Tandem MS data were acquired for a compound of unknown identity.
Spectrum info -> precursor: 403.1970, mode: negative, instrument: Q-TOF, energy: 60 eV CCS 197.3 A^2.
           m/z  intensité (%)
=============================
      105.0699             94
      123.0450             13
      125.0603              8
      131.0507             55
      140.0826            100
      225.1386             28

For [M+HCOO]- the neutral molecule weighs 403.1970 - 44.9982 = 358.1988.
Accurate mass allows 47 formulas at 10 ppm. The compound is C19H26N4O3 (-4.7 ppm, 9 rings plus double bonds).
Observed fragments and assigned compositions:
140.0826 C6H10N3O-, loss of C14H17NO4
131.0507 C9H7O-, loss of C11H20N4O4
125.0603 C7H9O2-, loss of C13H18N4O3
123.0450 C7H7O2-, loss of C13H20N4O3
105.0699 C8H9-, loss of C12H18N4O5
Substructure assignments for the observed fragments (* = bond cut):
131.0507 *C(=O)Cc1cccc(C)c1
105.0699 *Cc1cccc(C)c1
Final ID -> Cc1cccc(CC(=O)NCC2CC(c3nn(C)c(=O)n3C)CC2O)c1 | C19H26N4O3
